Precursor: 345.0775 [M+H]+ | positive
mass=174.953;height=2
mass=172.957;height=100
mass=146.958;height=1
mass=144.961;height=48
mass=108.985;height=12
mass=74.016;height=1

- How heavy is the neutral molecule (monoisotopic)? 344.0694
- What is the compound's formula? C15H18Cl2N2O3
- The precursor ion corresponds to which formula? C15H19Cl2N2O3+
- Major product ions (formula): 172.957 C7H3Cl2O+; 144.961 C6H3Cl2+; 108.985 C6H2Cl+
- Any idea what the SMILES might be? c1(Cl)cccc(Cl)c1C(=O)N1CCC(N(C)CC(=O)O)CC1
- Instrument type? Bruker timsTOF Pro 2
- Collision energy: 60 eV
- Collision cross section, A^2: 178.8
